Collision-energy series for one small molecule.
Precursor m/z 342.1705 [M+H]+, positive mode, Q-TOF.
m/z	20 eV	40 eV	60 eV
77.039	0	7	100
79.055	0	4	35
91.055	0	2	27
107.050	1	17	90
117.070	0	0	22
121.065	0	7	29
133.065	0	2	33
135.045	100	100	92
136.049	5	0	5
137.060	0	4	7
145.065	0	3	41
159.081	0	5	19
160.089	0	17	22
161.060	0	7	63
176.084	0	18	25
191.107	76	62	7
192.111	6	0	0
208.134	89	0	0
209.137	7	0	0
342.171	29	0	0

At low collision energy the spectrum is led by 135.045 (C8H7O2+); at high energy, 77.039 (C6H5+) takes over.
{"fragments": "208.134 C12H18NO2+, 191.107 C12H15O2+, 176.084 C11H12O2+, 161.060 C10H9O2+, 160.089 C11H12O+, 159.081 C11H11O+, 145.065 C10H9O+, 135.045 C8H7O2+", "formula": "C20H23NO4", "smiles": "COc1cc(CC2CN(C(=O)c3cc(C)ccc3O)C2)cc(OC)c1"}
